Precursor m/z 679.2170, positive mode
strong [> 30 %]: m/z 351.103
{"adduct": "[2M+Na]+", "formula": "C17H14F2N4O", "fragments": "351.103 C17H14F2N4NaO+", "instrument": "Bruker timsTOF Pro 2", "collision_energy": "40 eV", "ccs": "255.3"}
